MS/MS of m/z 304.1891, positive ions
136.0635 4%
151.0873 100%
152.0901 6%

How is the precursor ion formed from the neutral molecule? [M+H]+
What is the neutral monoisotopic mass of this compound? 303.1808
Identify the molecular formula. C14H21N7O
Peak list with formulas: 151.0873 C8H11N2O+, 136.0635 C5H6N5+
Which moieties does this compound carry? amide; pyrazole
Which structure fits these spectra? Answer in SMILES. CC(C)c1cc(C(=O)NC(C)c2nnnn2C2CC2)nn1C
Which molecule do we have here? N-[1-(1-cyclopropyl-1H-1,2,3,4-tetrazol-5-yl)ethyl]-1-methyl-5-(propan-2-yl)-1H-pyrazole-3-carboxamide
Instrument: Bruker timsTOF Pro 2
Collision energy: 40 eV
